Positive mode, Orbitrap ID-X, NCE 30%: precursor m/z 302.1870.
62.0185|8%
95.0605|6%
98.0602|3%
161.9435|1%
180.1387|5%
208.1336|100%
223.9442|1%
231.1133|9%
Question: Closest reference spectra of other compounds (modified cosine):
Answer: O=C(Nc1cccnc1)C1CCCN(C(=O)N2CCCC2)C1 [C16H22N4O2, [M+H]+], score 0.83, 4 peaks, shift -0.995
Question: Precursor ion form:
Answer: [M+H]+
Question: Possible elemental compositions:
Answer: C14H24FN3O3 (-1.5 ppm), C17H23N3O2 (+2.3 ppm), C15H28NO3P (-3.2 ppm), C16H28ClNO2 (-3.8 ppm), C14H27ClF3N (+4.4 ppm); 9 CHNOPSFCl formulas within 5 ppm
Question: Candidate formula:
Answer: C17H23N3O2
Question: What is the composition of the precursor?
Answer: C17H24N3O2+
Question: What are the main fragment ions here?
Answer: 231.1133 C13H15N2O2+, 208.1336 C12H18NO2+, 180.1387 C11H18NO+, 98.0602 C5H8NO+, 95.0605 C5H7N2+
Question: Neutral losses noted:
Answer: C4H9N (pyrrolidine) to 231.1133
Question: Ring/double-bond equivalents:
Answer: 8
Question: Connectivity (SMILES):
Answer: O=C(Nc1ccncc1)C1CCCCC1C(=O)N1CCCC1
